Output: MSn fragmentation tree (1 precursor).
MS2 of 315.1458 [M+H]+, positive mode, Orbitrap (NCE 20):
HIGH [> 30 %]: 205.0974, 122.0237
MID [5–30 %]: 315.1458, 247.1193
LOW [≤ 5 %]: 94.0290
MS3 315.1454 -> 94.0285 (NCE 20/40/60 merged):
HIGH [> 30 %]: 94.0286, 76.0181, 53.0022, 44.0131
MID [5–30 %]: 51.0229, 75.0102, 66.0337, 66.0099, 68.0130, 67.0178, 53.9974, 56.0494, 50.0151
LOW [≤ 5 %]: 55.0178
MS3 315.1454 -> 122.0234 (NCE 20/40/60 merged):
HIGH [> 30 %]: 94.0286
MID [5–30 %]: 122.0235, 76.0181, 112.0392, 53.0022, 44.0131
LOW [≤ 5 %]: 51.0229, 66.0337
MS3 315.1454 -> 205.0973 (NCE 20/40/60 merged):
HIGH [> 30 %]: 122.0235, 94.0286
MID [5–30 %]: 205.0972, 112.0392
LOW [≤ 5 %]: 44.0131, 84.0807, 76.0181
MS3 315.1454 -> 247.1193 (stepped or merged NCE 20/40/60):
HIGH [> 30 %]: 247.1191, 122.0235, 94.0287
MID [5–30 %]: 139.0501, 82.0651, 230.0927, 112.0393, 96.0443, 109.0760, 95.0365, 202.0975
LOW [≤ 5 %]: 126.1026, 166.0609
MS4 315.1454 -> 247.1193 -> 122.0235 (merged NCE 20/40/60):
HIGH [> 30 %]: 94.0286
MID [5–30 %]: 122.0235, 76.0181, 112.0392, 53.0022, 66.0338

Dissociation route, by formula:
C16H19N4O3+ -(C11H15N3O2)-> C5H4NO+
C16H19N4O3+ -(C10H15N3O)-> C6H4NO2+
C16H19N4O3+ -(C5H6N2O)-> C11H13N2O2+
C16H19N4O3+ -(C4H4O)-> C12H15N4O2+ -(C6H11N3)-> C6H4NO2+
Elemental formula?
C16H18N4O3
Suggested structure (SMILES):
O=C(c1cncc(O)c1)N1CCCCC1c1noc(C2CC2)n1
